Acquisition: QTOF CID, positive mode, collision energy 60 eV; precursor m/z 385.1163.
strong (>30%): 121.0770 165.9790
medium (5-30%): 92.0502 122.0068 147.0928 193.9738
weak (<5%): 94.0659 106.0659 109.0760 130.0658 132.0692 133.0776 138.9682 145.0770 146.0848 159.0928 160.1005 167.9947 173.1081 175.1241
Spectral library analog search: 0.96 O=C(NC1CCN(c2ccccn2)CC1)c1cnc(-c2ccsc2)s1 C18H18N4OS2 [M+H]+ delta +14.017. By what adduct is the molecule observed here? [M+H]+. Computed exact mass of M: 384.1079. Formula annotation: C19H20N4OS2. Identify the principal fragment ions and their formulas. 193.9738 C8H4NOS2+; 165.9790 C7H4NS2+; 147.0928 C9H11N2+; 121.0770 C7H9N2+; 92.0502 C6H6N+. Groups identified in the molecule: amide, pyridine, piperidine, thiophene, thiazole. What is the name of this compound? N-[1-(6-methylpyridin-2-yl)piperidin-4-yl]-2-(thiophen-3-yl)-1,3-thiazole-5-carboxamide. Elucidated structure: Cc1cccc(N2CCC(NC(=O)c3cnc(-c4ccsc4)s3)CC2)n1.
